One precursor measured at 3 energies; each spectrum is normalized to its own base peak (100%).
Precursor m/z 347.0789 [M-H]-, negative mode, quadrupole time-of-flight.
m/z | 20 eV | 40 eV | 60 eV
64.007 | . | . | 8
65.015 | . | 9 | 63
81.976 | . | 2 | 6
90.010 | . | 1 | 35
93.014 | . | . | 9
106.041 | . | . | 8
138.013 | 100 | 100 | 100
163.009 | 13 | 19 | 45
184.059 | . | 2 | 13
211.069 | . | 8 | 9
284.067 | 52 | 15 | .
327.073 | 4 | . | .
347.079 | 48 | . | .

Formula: C16H14F2N4OS
Smiles: Cc1nsc(NC(=O)NC2(c3c(F)cccc3F)CCC2)c1C#N
